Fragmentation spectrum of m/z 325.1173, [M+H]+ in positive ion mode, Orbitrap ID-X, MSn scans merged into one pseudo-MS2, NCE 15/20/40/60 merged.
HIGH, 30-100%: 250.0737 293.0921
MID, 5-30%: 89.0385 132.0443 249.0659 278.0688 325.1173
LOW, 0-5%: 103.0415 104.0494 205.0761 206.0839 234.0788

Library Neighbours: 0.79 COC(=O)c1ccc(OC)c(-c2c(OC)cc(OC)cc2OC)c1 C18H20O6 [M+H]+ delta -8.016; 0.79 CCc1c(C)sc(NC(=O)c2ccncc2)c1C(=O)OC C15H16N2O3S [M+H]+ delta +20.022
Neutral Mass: 324.1110
Formula: C18H16N2O4
Precursor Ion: C18H17N2O4+
Fragments: 293.0921 C17H13N2O3+, 278.0688 C16H10N2O3+, 250.0737 C15H10N2O2+, 249.0659 C15H9N2O2+, 89.0385 C7H5+
Neutral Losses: CH4O (methanol) to 293.0921
Smiles: COC(=O)c1ncn(-c2ccc(OC)cc2)c1-c1ccccc1O
